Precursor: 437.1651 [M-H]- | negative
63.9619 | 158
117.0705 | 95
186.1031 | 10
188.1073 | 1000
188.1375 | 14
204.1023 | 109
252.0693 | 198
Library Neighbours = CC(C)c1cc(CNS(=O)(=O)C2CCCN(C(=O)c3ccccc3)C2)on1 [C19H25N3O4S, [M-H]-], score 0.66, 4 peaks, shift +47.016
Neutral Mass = 438.1726
Candidate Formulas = C23H26N4O3S (-0.4 ppm), C16H26N10OS2 (-2.0 ppm), C15H25ClF6N6 (-2.2 ppm), C28H23FN2O2 (-4.5 ppm); 97 CHNOPSFCl formulas within 5 ppm
Formula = C23H26N4O3S
Fragments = 252.0693 C12H14NO3S-; 188.1073 C12H14NO-; 63.9619 O2S-
Smiles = CC(=O)N1CCc2ccc(S(=O)(=O)Nc3cc(-c4cc(C)cc(C)c4)[nH]n3)cc2CC1
Name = 3-acetyl-N-[3-(3,5-dimethylphenyl)-1H-pyrazol-5-yl]-2,3,4,5-tetrahydro-1H-3-benzazepine-7-sulfonamide
Instrument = Orbitrap ID-X
Collision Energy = 60% (normalized)
